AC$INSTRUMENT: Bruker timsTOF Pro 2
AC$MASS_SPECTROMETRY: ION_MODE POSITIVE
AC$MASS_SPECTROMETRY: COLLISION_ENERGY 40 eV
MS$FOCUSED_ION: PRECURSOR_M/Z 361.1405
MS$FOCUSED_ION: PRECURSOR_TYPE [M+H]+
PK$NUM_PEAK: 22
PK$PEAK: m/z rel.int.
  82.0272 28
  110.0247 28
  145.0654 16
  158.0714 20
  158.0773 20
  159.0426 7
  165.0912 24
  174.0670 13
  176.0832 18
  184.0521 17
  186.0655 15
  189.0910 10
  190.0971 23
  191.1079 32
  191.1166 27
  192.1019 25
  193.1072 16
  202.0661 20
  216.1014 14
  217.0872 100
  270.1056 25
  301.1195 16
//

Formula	C18H20N2O6
Smiles	COc1cc2c(cc1OC)C(CC(=O)O)N(C(=O)c1cc(C)no1)CC2
Name	2-[6,7-dimethoxy-2-(3-methyl-1,2-oxazole-5-carbonyl)-1,2,3,4-tetrahydroisoquinolin-1-yl]acetic acid
